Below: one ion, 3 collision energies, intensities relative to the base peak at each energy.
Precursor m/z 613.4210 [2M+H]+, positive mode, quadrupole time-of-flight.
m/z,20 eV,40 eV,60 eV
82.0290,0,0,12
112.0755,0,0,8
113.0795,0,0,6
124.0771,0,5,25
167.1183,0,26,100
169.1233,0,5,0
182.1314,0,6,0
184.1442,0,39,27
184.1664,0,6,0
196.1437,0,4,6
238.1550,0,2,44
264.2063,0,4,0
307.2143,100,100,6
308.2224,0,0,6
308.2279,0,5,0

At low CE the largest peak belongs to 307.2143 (C16H27N4O2+); by high CE, 167.1183 (C9H15N2O+) is largest.
Question: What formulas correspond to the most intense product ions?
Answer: 307.2143 C16H27N4O2+, 238.1550 C12H20N3O2+, 184.1442 C9H18N3O+, 167.1183 C9H15N2O+, 124.0771 C7H10NO+, 82.0290 C4H4NO+
Question: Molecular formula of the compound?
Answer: C16H26N4O2
Question: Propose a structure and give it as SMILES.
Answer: CCCc1ncc(CNC(=O)N2CCC3(CCN(C)C3)C2)o1
